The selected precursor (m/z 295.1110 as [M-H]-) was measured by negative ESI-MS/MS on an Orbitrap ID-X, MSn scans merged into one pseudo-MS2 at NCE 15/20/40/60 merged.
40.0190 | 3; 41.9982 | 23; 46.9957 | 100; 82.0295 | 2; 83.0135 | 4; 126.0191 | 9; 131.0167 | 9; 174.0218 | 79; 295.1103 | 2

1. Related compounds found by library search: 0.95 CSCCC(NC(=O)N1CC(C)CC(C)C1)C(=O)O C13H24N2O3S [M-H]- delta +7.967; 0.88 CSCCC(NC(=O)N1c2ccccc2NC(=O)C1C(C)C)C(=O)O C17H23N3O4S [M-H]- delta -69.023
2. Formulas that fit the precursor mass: C9H21ClN6OS (-1.1 ppm), C17H16F4 (-1.8 ppm), C14H23ClF2S (+1.9 ppm), C12H22F2N2S2 (-3.3 ppm), C14H20N2O3S (-4.0 ppm); 17 CHNOPSFCl formulas within 5 ppm
3. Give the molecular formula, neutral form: C14H20N2O3S
4. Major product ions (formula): 174.0218 C6H8NO3S-; 131.0167 C5H7O2S-; 126.0191 C5H4NO3-; 83.0135 C4H3O2-; 46.9957 CH3S-; 41.9982 CNO-
5. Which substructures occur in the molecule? carboxylic acid; urea; thioether; benzene ring
6. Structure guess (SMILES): CCN(C(=O)NC(CCSC)C(=O)O)c1ccccc1
